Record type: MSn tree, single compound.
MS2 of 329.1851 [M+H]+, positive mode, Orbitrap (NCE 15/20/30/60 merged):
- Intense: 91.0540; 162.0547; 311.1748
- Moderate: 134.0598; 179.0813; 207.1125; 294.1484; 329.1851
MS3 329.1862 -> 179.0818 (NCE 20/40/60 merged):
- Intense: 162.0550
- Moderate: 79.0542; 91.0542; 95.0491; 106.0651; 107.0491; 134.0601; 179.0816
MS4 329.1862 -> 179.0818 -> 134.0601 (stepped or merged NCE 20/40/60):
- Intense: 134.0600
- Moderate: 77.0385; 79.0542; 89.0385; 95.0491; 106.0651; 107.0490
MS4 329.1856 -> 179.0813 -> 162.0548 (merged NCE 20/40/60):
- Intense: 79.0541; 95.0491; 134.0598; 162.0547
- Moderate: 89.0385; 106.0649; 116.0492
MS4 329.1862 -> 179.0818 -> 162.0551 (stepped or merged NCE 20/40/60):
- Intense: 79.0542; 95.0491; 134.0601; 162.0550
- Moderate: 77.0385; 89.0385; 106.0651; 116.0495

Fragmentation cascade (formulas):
C19H25N2O3+ -(C10H14O)-> C9H11N2O2+ -(CH3NO)-> C8H8NO+
C19H25N2O3+ -(C10H14O)-> C9H11N2O2+ -(H3N)-> C9H8NO2+
C19H25N2O3+ -(C10H14O)-> C9H11N2O2+ -(H3N)-> C9H8NO2+
Deduce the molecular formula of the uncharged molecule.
C19H24N2O3
Class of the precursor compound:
Benzoic acids and derivatives
What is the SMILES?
C(O)(CNC(C)CCc1ccccc1)c1ccc(O)c(C(N)=O)c1
Annotated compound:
labetalol
